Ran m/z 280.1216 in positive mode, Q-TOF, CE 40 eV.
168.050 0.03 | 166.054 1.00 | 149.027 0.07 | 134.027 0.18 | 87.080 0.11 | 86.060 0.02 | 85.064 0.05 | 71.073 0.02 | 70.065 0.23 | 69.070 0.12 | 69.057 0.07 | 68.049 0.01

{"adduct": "[M+H]+", "neutral_mass": "279.1140", "formula": "C11H21NO5S", "smiles": "CCC(C)(CO)C(=O)NC1CS(=O)(=O)CC1OC"}
